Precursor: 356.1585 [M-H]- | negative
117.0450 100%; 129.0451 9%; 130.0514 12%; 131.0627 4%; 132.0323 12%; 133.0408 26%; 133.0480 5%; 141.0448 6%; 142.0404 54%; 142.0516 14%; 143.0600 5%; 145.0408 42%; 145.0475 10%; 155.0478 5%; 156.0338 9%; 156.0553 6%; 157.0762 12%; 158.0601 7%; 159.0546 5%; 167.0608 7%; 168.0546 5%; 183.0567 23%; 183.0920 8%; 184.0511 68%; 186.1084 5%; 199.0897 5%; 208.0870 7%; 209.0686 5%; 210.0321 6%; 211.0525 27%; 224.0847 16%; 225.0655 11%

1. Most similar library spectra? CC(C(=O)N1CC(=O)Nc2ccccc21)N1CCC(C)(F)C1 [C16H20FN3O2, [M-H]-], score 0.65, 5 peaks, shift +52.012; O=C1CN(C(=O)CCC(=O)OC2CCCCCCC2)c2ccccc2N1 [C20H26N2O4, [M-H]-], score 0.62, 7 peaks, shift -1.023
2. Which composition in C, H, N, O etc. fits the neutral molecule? C17H22F3N3O2
3. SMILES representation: CC1CN(CC(=O)N(CC(F)(F)F)C(C)C)c2ccccc2NC1=O
4. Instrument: Bruker timsTOF Pro 2
5. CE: 60 eV
6. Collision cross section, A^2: 173.8
